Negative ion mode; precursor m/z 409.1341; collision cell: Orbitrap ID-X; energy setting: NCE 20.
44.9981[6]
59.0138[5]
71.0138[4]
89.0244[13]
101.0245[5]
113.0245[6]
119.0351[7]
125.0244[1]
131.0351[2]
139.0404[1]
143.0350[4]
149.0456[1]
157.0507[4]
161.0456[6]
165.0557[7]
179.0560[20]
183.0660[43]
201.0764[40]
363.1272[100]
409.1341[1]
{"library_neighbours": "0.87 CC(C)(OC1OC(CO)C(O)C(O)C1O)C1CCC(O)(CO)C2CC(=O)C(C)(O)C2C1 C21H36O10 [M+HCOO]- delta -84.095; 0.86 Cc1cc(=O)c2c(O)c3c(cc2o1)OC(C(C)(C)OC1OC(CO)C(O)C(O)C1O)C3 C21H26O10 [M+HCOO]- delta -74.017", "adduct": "[M+HCOO]-", "candidate_formulas": "C9H25FN6O4S2 (-1.0 ppm), C15H24O10 (-2.9 ppm), C10H21N8O5P (-3.7 ppm), C11H21ClN8O4 (-4.2 ppm); 51 CHNOPSFCl formulas within 5 ppm", "formula": "C15H24O10", "precursor_ion": "C16H25O12-", "fragments": "201.0764 C9H13O5-; 183.0660 C9H11O4-; 179.0560 C6H11O6-; 119.0351 C4H7O4-; 89.0244 C3H5O3-", "np_class": "Terpenoids / Monoterpenoids / Iridoids monoterpenoids", "smiles": "CC1(O)CC(O)C2(O)C=COC(OC3OC(CO)C(O)C(O)C3O)C12", "name": "Harpagide", "reported_from": "Scrophularia ningpoensis, Harpagophytum procumbens, Ajuga reptans and 71 more"}
